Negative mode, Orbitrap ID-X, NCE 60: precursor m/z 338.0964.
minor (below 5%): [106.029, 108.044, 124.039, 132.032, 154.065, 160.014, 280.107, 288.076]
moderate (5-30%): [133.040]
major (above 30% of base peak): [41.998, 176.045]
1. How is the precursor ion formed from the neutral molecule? [M-H]-
2. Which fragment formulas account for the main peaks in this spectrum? 133.040 C7H5N2O-, 41.998 CNO-
3. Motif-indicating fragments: 41.998 = cyanate
4. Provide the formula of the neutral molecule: C18H17N3O2S
5. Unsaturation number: 12
6. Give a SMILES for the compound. Cc1ccc(-c2nc(NC(=O)c3ccc(=O)n(C)c3)sc2C)cc1
